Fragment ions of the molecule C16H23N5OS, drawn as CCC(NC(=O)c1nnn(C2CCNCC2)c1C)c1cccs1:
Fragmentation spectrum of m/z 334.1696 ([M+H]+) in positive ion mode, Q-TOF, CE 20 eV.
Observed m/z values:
# mass/charge	rel_int	annotation
82.066	25	C5H8N+
84.082	39	C5H10N+
125.043	53	C7H9S+
220.080	23
221.111	21
223.091	30
249.106	89
334.170	100	C16H24N5OS+
